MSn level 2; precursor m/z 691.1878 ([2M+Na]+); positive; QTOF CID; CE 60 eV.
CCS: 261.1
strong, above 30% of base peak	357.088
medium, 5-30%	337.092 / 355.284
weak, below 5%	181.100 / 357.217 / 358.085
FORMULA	C16H18N2O4S
FRAGMENTS	357.088 C16H18N2NaO4S+
SMILES	CCn1cc(S(=O)(=O)N2CCc3ccccc3C2)cc1C(=O)O
